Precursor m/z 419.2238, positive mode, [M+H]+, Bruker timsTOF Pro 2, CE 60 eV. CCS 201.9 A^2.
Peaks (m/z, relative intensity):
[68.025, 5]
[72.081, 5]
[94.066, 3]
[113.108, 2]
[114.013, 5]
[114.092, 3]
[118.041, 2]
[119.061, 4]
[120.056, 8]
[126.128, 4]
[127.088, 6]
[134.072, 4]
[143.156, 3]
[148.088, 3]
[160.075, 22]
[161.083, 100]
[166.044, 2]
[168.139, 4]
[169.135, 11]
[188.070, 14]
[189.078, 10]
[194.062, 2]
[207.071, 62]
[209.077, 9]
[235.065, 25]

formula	C20H30N6O2S
groups	amide; thioether; piperazine; pyrimidine
smiles	CCC1CN(C(=O)Cc2c(C)nc3nc(SC)nn3c2C)C(CC)CN1C(C)=O
